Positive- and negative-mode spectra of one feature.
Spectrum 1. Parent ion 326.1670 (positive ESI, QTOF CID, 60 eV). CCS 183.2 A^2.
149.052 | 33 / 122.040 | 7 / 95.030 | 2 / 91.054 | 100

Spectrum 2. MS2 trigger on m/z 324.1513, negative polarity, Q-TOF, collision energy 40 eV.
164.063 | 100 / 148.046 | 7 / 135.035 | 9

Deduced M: 325.1597 from 326.1670 as [M+H]+, 325.1586 from 324.1513 as [M-H]-.
- So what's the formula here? C19H20FN3O
- Annotate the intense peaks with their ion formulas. from the [M+H]+ precursor, 149.052 C8H6FN2+; 91.054 C7H7+
- Structure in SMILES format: CCCC(C(=O)NCc1nc2cc(F)ccc2[nH]1)c1ccccc1
- Identity: N-[(5-fluoro-1H-1,3-benzodiazol-2-yl)methyl]-2-phenylpentanamide
